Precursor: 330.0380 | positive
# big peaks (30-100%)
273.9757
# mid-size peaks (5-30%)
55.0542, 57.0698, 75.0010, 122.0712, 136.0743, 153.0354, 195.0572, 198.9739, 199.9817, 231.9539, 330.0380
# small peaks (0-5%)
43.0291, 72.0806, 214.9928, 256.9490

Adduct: [M+H]+
Formula: C11H16BrN5S
Precursor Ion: C11H17BrN5S+
Fragments: 273.9757 C7H9BrN5S+, 195.0572 C7H9N5S+, 57.0698 C4H9+, 55.0542 C4H7+
Neutral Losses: C4H8 (butene) to 273.9757
Smiles: Cc1c(Br)c(-c2nnc(NCC(C)C)s2)nn1C
Instrument: Orbitrap ID-X
Collision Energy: NCE 45
